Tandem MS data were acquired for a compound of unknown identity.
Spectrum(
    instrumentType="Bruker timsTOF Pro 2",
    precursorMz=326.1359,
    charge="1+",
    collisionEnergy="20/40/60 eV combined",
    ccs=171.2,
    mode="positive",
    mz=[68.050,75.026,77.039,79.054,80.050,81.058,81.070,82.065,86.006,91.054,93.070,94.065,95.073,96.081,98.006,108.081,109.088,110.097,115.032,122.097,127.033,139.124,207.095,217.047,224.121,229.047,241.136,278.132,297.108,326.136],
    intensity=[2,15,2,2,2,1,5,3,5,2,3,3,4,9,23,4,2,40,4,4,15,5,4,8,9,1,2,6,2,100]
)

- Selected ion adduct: [M+H]+
- What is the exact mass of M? 325.1283
- What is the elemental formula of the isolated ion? C15H24N3OS2+
- Fragment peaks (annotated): 224.121 C11H18N3S+; 127.033 C5H7N2S+; 110.097 C7H12N+; 98.006 C4H4NS+; 75.026 C3H7S+
- Ion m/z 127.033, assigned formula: C5H7N2S+
- Assign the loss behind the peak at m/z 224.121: C4H6OS
- Formula: C15H23N3OS2
- rdbe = 6
- Annotated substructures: amide; secondary amine; thioether; piperidine; thiazole
- Can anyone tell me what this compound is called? N-{6-azaspiro[2.5]octan-1-yl}-3-(methylsulfanyl)-N-[(1,3-thiazol-2-yl)methyl]propanamide
- Assigned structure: CSCCC(=O)N(Cc1nccs1)C1CC12CCNCC2
